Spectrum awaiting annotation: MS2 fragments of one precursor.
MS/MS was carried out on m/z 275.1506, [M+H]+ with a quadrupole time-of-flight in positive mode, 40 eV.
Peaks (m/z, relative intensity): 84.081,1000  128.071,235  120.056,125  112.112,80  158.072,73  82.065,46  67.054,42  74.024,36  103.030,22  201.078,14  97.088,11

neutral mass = 274.1430
precursor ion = C14H19N4O2+
formula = C14H18N4O2
rdbe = 8
groups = aniline nitrogen, nitrile, carbamate, pyridine, piperidine
smiles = CCOC(=O)N1CCC(Nc2ncccc2C#N)CC1
